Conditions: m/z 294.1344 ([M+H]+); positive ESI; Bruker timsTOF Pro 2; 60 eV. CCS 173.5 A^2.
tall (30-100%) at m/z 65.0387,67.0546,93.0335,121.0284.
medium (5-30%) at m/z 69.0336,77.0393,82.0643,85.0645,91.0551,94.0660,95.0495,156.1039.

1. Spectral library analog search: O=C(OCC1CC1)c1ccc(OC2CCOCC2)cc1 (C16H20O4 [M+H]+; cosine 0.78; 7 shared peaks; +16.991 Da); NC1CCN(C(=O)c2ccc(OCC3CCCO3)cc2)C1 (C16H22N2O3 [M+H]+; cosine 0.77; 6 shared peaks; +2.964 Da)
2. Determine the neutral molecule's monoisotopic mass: 293.1263
3. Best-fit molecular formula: C15H19NO5
4. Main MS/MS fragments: 121.0284 C7H5O2+, 93.0335 C6H5O+, 77.0393 C6H5+, 67.0546 C5H7+, 65.0387 C5H5+
5. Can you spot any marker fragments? 77.0393 = phenyl
6. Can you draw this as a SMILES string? O=C(O)c1ccc(OCCNC(=O)C2CCOCC2)cc1
